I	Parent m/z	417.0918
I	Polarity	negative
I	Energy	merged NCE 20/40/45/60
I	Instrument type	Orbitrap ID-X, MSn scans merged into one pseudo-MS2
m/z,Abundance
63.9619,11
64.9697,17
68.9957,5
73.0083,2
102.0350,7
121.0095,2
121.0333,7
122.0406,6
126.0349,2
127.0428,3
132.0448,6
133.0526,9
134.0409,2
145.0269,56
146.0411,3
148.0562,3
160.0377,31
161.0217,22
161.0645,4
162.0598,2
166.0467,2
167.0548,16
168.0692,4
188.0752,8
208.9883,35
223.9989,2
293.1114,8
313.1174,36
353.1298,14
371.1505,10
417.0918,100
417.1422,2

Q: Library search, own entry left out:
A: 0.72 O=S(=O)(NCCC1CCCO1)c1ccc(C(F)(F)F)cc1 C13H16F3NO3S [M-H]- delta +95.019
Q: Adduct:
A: [M-H]-
Q: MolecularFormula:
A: C18H21F3N2O2S2
Q: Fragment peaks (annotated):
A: 145.0269 C7H4F3-; 68.9957 CF3-; 64.9697 HO2S-; 63.9619 O2S-
Q: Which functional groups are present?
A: tertiary amine; sulfonamide; benzene ring; piperidine; thiophene; trifluoromethyl
Q: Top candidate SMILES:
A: O=S(=O)(NCCN1CCC(c2cccs2)CC1)c1ccc(C(F)(F)F)cc1
